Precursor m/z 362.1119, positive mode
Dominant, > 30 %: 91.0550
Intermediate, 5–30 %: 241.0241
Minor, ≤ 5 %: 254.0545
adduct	[M+H]+
formula	C18H14F3N3O2
fragments	254.0545 C11H7F3N3O+
smiles	CN(Cc1ccccc1)C(=O)c1ccc(-c2noc(C(F)(F)F)n2)cc1
instrument	Bruker timsTOF Pro 2
collision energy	40 eV
ccs	185.4
